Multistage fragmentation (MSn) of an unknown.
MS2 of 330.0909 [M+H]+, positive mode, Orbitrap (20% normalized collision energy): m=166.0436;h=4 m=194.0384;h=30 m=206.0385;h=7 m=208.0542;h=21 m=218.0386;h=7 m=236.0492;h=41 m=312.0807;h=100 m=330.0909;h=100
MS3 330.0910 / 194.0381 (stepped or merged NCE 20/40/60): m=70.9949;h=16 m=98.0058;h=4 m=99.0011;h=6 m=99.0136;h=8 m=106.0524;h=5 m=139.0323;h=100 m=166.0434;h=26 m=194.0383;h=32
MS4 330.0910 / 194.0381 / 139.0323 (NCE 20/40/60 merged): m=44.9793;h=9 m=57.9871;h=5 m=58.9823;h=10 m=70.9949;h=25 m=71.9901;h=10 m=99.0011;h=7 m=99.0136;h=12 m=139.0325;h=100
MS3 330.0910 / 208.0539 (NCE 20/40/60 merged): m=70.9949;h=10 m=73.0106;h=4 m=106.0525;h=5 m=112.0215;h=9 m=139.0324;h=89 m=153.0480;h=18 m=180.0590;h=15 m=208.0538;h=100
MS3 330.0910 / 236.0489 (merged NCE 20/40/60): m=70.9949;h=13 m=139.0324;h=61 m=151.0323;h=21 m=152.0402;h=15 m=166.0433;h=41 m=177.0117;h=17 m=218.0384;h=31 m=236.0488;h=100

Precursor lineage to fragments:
C16H16N3O3S+, minus C8H8O2 gives C8H8N3OS+, minus C2HNO gives C6H7N2S+
C16H16N3O3S+, minus C7H6O2 gives C9H10N3OS+
C16H16N3O3S+, minus C6H6O gives C10H10N3O2S+
From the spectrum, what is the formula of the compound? C16H15N3O3S. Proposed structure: Cc1nc2scc(C)n2c(=O)c1NC(=O)COc1ccccc1.
